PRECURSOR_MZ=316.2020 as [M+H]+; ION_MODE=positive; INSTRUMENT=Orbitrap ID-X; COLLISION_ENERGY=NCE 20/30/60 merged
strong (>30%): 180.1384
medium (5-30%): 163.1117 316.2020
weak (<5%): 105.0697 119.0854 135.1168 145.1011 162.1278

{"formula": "C18H25N3O2", "name": "Saxagliptin", "smiles": "N#CC1CC2CC2N1C(=O)C(N)C12CC3CC(CC(O)(C3)C1)C2"}
